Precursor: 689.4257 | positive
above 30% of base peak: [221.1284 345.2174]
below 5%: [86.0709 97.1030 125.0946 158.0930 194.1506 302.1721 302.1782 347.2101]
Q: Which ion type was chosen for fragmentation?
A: [2M+H]+
Q: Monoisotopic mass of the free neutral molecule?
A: 344.2100
Q: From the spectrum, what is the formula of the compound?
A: C20H28N2O3
Q: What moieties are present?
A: carboxylic acid; amide; tertiary amine; benzene ring; piperazine
Q: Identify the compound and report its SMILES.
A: O=C(O)c1ccc(CN2CCN(C(=O)CC3CCCCC3)CC2)cc1
Q: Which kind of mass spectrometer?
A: Bruker timsTOF Pro 2
Q: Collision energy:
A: stepped 20/40/60 eV
Q: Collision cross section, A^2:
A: 276.9
